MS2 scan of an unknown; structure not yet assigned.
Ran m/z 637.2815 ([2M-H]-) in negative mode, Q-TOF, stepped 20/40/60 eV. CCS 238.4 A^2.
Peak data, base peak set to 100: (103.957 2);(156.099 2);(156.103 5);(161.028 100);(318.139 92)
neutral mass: 319.1453
precursor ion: C28H49N2O10S2-
fragments: 318.139 C14H24NO5S-, 161.028 C6H9O3S-, 156.103 C8H14NO2-
formula: C14H25NO5S
rdbe: 3
groups: carboxylic acid; amide; sulfone; piperidine
smiles: CC(C)(C)S(=O)(=O)CC(=O)N1CCCC(CCC(=O)O)C1
name: 3-{1-[2-(2-methylpropane-2-sulfonyl)acetyl]piperidin-3-yl}propanoic acid
